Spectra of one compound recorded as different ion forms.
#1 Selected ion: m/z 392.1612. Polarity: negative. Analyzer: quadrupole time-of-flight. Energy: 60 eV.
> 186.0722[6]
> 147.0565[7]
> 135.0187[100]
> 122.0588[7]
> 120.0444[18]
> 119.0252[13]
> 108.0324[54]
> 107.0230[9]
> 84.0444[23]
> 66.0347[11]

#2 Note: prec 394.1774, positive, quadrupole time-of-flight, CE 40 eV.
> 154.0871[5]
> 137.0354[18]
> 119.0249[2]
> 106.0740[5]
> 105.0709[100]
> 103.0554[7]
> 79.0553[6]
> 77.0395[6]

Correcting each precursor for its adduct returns 393.1685 from 392.1612 as [M-H]-, 393.1701 from 394.1774 as [M+H]+.
1. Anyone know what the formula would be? C22H23N3O4
2. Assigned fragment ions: from the [M+H]+ precursor, 137.0354 C6H5N2O2+; 105.0709 C8H9+; 103.0554 C8H7+; 79.0553 C6H7+; 77.0395 C6H5+
3. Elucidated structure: c1cccc(CCOc2ccc(NC(=O)N3CCOC(c4ccco4)C3)cn2)c1
